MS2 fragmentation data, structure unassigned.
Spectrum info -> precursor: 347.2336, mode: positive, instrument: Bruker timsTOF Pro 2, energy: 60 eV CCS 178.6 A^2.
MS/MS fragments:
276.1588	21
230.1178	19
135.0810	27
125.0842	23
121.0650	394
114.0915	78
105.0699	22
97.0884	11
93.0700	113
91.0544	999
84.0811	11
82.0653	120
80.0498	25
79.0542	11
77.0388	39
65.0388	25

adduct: [M+H]+
neutral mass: 346.2256
precursor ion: C20H31N2O3+
fragments: 121.0650 C8H9O+; 114.0915 C6H12NO+; 93.0700 C7H9+; 91.0544 C7H7+; 82.0653 C5H8N+; 77.0388 C6H5+
diagnostic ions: 91.0544 = benzyl/tropylium; 77.0388 = phenyl
formula: C20H30N2O3
rdbe: 7
groups: amide; methoxy; tertiary amine; benzene ring; pyrrolidine
smiles: COc1ccccc1CCC(=O)N1CC(OC)CC1CN1CCCC1
name: 1-[(2S,4S)-4-methoxy-2-[(pyrrolidin-1-yl)methyl]pyrrolidin-1-yl]-3-(2-methoxyphenyl)propan-1-one
